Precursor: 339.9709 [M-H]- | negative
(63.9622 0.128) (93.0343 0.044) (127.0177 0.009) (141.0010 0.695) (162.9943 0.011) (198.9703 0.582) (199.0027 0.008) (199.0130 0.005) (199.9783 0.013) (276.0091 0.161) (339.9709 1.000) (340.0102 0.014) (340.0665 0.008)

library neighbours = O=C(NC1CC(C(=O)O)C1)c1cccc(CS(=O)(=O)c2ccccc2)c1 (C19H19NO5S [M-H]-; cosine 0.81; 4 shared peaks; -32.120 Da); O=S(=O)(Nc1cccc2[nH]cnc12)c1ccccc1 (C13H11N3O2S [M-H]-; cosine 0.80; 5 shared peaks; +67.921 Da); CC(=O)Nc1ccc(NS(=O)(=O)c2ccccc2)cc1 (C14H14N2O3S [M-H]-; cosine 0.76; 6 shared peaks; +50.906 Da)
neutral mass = 340.9793
formula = C13H9Cl2N3O2S
precursor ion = C13H8Cl2N3O2S-
fragments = 198.9703 C7H3Cl2N3-; 141.0010 C6H5O2S-; 63.9622 O2S-
rdbe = 10
smiles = O=S(=O)(Nc1nc2cc(Cl)c(Cl)cc2[nH]1)c1ccccc1
instrument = Orbitrap ID-X
collision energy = merged NCE 20/45/60
